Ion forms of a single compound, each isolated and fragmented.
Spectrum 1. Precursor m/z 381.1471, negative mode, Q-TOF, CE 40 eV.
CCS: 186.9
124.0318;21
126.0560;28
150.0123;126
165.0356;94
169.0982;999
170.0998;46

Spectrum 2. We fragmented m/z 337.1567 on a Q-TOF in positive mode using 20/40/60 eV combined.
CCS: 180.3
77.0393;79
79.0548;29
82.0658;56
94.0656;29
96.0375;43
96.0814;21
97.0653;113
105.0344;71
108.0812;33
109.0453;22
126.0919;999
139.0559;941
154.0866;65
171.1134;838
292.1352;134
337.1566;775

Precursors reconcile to 336.1489 from 381.1471 as [M+HCOO]-; 336.1494 from 337.1567 as [M+H]+.
{"formula": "C17H21FN2O4", "fragments": "from the [M+H]+ precursor, 292.1352 C16H19FNO3+; 171.1134 C8H15N2O2+; 139.0559 C8H8FO+; 126.0919 C7H12NO+; 97.0653 C6H9O+", "smiles": "COc1ccc(CC(=O)N2CC3COCCC3(C(N)=O)C2)cc1F"}
